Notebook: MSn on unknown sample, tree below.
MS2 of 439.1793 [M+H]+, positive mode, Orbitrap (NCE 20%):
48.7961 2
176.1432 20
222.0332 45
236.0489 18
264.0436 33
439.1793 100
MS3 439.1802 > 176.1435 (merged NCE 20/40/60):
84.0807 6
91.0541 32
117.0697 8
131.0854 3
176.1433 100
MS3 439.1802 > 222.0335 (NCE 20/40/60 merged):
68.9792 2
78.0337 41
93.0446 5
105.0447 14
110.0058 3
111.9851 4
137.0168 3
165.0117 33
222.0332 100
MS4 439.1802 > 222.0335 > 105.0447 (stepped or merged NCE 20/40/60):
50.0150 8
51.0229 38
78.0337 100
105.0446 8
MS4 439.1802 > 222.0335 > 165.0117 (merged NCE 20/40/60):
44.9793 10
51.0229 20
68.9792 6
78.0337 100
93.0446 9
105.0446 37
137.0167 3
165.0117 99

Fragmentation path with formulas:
C23H27N4O3S+ -(C11H9N3O3S)-> C12H18N+
C23H27N4O3S+ -(C14H19NO)-> C9H8N3O2S+ -(C2H3NO)-> C7H5N2OS+
1. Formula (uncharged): C23H26N4O3S
2. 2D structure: Cn1c(=O)c2c(SCC(=O)N3CCC(Cc4ccccc4)CC3)ccnc2n(C)c1=O
